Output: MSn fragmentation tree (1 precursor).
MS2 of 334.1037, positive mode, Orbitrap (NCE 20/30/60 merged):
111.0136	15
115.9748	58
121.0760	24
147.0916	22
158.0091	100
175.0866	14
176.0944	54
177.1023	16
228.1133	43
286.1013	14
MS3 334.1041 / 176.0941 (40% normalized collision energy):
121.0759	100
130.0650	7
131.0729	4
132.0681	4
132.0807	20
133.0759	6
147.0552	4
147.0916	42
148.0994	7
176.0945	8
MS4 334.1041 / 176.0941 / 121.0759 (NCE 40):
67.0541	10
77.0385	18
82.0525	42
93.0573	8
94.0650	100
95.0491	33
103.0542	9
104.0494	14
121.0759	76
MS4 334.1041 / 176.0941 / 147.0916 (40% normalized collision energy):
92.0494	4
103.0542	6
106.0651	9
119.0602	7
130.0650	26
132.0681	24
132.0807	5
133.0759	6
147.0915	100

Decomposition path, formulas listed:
C16H20N3OS2+, minus C6H8NS2 gives C10H12N2O+, minus C3H3O gives C7H9N2+
C16H20N3OS2+, minus C6H8NS2 gives C10H12N2O+, minus CHO gives C9H11N2+
{"adduct": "[M+H]+", "formula": "C16H19N3OS2", "smiles": "CSCc1cnc(CNc2ccc3c(c2)CCCC(=O)N3)s1"}
